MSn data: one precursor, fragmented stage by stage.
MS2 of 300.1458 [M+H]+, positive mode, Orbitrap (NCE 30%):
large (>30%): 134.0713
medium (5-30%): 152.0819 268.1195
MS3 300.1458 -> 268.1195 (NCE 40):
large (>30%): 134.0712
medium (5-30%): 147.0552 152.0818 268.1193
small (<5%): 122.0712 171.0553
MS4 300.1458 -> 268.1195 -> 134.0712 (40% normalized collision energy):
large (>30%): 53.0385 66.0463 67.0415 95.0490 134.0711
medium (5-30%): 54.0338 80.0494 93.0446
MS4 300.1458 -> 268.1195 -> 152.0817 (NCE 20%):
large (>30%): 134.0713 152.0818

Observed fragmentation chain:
C15H18N5O2+ -(CH4O)-> C14H14N5O+ -(C7H6N2O)-> C7H8N3+
C15H18N5O2+ -(CH4O)-> C14H14N5O+ -(C7H4N2)-> C7H10N3O+
FORMULA: C15H17N5O2
SMILES: c1ccc2oc(NC3CCc4nc(COC)nn4C3)nc2c1
